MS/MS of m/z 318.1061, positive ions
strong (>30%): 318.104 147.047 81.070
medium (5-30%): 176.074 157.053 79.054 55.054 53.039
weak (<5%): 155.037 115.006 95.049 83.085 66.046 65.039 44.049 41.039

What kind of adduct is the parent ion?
[M+NH4]+
Monoisotopic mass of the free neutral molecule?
300.0715
Possible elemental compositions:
C12H22Cl2O2S (+1.7 ppm), C17H14FO2P (+2.4 ppm), C11H16N4O2S2 (+2.7 ppm), C10H21ClN2O2S2 (-3.4 ppm), C10H12F4N2O4 (-3.5 ppm); 30 CHNOPSFCl formulas within 5 ppm
Composition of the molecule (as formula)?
C11H16N4O2S2
Give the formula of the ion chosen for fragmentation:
C11H20N5O2S2+
Assign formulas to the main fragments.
55.054 C4H7+; 53.039 C4H5+; 41.039 C3H5+
Instrument:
Orbitrap ID-X, MSn scans merged into one pseudo-MS2
CE:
NCE 20/40/45/60 merged
